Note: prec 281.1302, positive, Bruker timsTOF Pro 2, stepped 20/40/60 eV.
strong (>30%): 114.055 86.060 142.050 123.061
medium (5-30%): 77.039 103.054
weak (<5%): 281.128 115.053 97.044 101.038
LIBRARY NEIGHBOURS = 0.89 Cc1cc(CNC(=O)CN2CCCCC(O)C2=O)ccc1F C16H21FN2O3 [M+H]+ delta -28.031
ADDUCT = [M+H]+
NEUTRAL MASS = 280.1223
CANDIDATE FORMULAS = C16H21ClO2 (-0.3 ppm), C15H21O3P (+0.3 ppm), C14H17FN2O3 (+2.2 ppm), C10H16N8S (+3.8 ppm), C11H21FN2O3S (-9.9 ppm); 25 CHNOPSFCl formulas within 10 ppm
FORMULA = C14H17FN2O3
PRECURSOR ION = C14H18FN2O3+
RDBE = 7
SMILES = Cc1ccc(CNC(=O)CN2CCOCC2=O)cc1F
